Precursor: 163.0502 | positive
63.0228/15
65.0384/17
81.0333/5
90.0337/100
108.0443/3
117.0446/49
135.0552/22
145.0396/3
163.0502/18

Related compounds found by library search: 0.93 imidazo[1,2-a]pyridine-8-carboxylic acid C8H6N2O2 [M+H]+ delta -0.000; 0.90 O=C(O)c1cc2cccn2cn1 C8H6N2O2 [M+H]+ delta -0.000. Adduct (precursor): [M+H]+. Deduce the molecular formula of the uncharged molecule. C8H6N2O2. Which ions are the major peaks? 135.0552 C7H7N2O+, 117.0446 C7H5N2+. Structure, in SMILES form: O=C(O)c1cn2ccccc2n1. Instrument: Orbitrap ID-X. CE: NCE 60%.
